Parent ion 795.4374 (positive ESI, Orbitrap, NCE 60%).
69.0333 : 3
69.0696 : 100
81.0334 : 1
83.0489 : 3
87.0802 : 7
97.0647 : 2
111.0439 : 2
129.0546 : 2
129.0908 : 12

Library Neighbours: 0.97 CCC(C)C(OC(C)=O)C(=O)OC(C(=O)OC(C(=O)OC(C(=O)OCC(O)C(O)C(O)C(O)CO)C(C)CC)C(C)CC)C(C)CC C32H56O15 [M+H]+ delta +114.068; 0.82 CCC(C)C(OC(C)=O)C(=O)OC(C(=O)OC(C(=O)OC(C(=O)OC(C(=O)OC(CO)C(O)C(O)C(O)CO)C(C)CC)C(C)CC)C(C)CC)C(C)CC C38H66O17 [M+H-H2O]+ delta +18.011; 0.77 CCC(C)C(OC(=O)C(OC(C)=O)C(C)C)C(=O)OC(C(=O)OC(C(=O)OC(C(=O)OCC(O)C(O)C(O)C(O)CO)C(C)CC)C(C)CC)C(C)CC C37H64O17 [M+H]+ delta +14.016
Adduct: [M+H]+
Formula: C38H66O17
Fragments: 129.0908 C7H13O2+, 87.0802 C5H11O+, 69.0696 C5H9+
Smiles: CCC(C)C(OC(C)=O)C(=O)OC(C(=O)OC(C(=O)OC(C(=O)OC(C(=O)OCC(O)C(O)C(O)C(O)CO)C(C)CC)C(C)CC)C(C)CC)C(C)CC
